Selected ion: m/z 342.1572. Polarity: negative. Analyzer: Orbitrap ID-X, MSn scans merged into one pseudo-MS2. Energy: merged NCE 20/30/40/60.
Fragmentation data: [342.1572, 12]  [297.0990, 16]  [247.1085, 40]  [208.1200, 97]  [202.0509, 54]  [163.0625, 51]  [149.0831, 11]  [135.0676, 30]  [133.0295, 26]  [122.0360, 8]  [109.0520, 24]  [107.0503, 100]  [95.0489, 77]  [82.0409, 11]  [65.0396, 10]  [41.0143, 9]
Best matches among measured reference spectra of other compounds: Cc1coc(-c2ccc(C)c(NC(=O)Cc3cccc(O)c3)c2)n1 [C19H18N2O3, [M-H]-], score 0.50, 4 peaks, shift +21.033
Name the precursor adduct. [M-H]-
What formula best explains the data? C17H21N5O3
Peak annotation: 208.1200 C9H14N5O-, 202.0509 C11H8NO3-, 163.0625 C7H7N4O-, 107.0503 C7H7O-, 95.0489 C4H5N3-
Substructure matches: amide, phenol, benzene ring
Structure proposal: Cc1nnc2n1CC(C(=O)N(C)C)N(C(=O)Cc1cccc(O)c1)C2
